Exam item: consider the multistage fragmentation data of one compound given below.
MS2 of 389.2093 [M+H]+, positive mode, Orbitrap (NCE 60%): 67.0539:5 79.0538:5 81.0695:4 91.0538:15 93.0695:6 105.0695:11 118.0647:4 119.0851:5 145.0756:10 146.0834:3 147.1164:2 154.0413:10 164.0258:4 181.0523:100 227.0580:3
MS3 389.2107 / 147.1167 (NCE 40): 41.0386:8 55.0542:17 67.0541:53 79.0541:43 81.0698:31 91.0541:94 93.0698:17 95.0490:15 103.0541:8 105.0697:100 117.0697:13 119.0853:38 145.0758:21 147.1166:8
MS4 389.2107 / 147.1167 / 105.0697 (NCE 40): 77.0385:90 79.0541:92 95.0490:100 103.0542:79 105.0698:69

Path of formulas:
C21H30ClN4O+, minus C10H15ClN4O gives C11H15+, minus C3H6 gives C8H9+
{"formula": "C21H29ClN4O", "smiles": "O=C(c1ccc(Cl)c(N2CCCC2)n1)N1CCCCC12CC1CCC(C2)N1"}
